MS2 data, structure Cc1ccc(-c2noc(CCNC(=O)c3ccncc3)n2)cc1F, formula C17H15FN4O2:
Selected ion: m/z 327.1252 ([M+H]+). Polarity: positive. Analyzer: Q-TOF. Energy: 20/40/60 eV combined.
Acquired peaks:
135.056:100 327.126:84 79.042:65 106.029:44 123.056:31 177.067:28 205.078:19 107.036:17 78.034:14 93.058:13 151.067:4 105.045:3 107.061:3 106.066:3
CCS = 180.5
